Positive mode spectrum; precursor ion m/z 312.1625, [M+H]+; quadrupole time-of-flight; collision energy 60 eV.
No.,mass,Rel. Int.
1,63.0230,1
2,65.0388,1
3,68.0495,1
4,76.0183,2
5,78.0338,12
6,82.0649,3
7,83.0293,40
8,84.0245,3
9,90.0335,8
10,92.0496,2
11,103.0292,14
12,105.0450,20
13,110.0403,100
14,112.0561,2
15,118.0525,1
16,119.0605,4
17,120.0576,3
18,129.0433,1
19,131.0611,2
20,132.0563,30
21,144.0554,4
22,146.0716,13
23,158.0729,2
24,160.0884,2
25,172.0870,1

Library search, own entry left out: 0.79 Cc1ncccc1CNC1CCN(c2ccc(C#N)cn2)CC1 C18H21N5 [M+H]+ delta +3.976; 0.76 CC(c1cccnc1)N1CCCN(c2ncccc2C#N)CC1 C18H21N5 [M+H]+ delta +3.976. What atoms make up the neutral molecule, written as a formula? C17H18FN5. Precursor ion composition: C17H19FN5+. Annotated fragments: 132.0563 C7H6N3+, 110.0403 C6H5FN+, 105.0450 C6H5N2+. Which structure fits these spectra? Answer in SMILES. N#Cc1cccnc1N1CCCN(Cc2ccc(F)nc2)CC1. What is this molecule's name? 2-{4-[(6-fluoropyridin-3-yl)methyl]-1,4-diazepan-1-yl}pyridine-3-carbonitrile.
